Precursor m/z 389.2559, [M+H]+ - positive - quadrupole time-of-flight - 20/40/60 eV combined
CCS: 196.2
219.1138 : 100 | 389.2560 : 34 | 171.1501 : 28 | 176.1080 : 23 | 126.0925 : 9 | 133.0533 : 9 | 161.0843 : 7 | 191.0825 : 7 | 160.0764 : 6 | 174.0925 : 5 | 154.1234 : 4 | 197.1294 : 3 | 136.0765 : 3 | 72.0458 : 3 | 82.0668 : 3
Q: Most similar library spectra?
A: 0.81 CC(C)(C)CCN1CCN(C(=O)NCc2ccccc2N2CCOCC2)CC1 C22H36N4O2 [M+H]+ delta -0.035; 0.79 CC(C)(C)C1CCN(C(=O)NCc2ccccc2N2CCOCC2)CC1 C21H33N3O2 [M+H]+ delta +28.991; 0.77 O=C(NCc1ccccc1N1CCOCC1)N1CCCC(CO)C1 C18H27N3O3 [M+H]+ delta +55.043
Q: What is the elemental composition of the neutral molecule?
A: C21H32N4O3
Q: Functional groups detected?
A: amide; methoxy; aniline nitrogen; urea; benzene ring; piperidine; pyrrolidine
Q: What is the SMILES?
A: COc1ccccc1N1CCC(NC(=O)N2CCC(CC(=O)N(C)C)CC2)C1
